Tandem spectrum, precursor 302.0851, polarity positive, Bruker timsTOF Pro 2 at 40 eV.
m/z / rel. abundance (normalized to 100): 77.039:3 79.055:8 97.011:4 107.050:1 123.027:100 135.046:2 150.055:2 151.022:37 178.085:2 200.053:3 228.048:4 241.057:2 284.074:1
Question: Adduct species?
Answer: [M+H]+
Question: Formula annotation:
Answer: C16H15NO3S
Question: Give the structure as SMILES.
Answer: Cc1ccc(C(=O)O)cc1NC(=O)c1sccc1C1CC1
